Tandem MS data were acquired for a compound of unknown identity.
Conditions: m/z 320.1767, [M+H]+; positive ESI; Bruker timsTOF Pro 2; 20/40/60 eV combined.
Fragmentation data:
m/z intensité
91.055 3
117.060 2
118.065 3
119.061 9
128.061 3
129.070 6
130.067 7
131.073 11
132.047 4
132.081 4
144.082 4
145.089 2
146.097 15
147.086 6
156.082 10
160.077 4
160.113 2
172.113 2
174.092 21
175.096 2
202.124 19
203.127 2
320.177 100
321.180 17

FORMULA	C20H21N3O
GROUPS	amide, benzene ring, imidazole
NAME	3-(1H-1,3-benzodiazol-1-yl)-N-(5,6,7,8-tetrahydronaphthalen-1-yl)propanamide
SMILES	C(Cn1cnc2ccccc21)C(=O)Nc1cccc2c1CCCC2
